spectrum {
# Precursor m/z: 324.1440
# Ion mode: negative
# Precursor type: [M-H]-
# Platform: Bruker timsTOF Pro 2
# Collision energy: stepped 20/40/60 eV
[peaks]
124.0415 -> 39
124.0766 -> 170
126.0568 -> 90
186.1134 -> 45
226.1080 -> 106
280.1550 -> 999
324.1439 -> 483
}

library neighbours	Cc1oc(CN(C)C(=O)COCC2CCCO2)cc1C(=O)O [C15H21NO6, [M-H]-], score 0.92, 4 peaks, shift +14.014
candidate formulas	C20H23NOS (+3.8 ppm), C16H23NO6 (-3.9 ppm), C17H21F2NO3 (+7.2 ppm), C13H20FN7S (+8.6 ppm); 30 CHNOPSFCl formulas within 10 ppm
formula	C16H23NO6
fragments	280.1550 C15H22NO4-, 226.1080 C11H16NO4-, 186.1134 C9H16NO3-, 126.0568 C6H8NO2-, 124.0766 C7H10NO-, 124.0415 C6H6NO2-
smiles	Cc1oc(CN(C)C(=O)C(C)OCC2CCCO2)cc1C(=O)O
